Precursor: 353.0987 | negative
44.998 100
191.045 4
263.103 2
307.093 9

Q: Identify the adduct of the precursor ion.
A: [M+HCOO]-
Q: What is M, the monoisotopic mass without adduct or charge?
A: 308.1008
Q: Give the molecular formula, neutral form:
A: C14H16N2O6
Q: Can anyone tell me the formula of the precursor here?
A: C15H17N2O8-
Q: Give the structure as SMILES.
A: COc1c2n(cc(C(=O)O)c1=O)CC1OCCC(C)N1C2=O
Q: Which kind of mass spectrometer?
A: Orbitrap ID-X
Q: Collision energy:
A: NCE 15
